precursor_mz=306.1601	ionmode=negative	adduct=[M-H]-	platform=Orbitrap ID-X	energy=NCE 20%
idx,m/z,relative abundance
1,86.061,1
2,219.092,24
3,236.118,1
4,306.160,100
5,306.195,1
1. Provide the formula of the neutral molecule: C19H21N3O
2. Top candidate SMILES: CC(C)C(=O)NC(Cc1ccccc1)c1nc2ccccc2[nH]1
3. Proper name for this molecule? N-[1-(1H-benzimidazol-2-yl)-2-phenylethyl]-2-methylpropanamide
